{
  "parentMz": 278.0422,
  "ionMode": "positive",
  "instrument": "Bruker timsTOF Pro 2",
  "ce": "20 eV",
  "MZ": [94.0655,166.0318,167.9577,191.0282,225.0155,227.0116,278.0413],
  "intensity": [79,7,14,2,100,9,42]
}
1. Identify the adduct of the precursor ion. [M+H]+
2. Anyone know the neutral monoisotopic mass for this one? 277.0344
3. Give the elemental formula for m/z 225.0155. C9H9N2OS2+
4. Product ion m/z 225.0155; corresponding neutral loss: C3H3N
5. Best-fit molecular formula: C12H11N3OS2
6. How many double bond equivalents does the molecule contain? 9
7. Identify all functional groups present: nitrile; thioether; thiophene; pyrimidine
8. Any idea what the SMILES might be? C=CCn1c(SCCC#N)nc2sccc2c1=O
